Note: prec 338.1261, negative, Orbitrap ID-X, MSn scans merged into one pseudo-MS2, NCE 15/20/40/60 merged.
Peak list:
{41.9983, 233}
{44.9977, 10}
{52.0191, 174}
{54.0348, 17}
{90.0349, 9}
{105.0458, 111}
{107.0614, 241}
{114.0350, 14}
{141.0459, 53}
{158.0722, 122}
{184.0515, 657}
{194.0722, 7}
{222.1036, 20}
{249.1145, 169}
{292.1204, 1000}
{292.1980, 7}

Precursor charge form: [M+HCOO]-
Composition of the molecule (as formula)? C16H15N5O
What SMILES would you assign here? O=C(Nc1cccc(-c2ccn[nH]2)c1)c1n[nH]c2c1CCC2
